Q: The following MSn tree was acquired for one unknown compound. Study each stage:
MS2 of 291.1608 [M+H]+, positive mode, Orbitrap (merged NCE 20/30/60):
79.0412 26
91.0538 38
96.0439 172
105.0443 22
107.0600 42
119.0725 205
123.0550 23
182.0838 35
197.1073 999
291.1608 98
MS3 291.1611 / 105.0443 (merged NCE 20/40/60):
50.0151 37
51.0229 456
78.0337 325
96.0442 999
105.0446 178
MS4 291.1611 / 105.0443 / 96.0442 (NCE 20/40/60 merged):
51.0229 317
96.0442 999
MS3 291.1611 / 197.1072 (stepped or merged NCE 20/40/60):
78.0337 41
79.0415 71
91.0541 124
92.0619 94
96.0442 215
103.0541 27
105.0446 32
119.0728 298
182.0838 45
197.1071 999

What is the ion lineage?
C18H19N4+, minus C12H14N2 gives C6H5N2+
C18H19N4+, minus C5H6N2 gives C13H13N2+
formula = C18H18N4
class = Benzenoids > Benzene and substituted derivatives > Benzylamines
smiles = c1ccc(NCc2ccc(CNc3ccccn3)cc2)nc1
